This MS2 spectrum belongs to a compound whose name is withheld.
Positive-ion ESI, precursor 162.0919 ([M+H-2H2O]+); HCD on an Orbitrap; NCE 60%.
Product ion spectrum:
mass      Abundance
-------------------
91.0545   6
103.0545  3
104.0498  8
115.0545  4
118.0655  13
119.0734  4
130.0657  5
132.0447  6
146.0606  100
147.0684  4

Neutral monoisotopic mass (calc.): 197.1052
Assign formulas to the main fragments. 147.0684 C9H9NO+, 146.0606 C9H8NO+, 132.0447 C8H6NO+, 119.0734 C8H9N+, 118.0655 C8H8N+, 104.0498 C7H6N+, 91.0545 C7H7+
Interpret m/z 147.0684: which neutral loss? CH3
Molecular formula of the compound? C10H15NO3
Proposed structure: N1(C2CCCC2)CC(C(=O)O)CC1=O
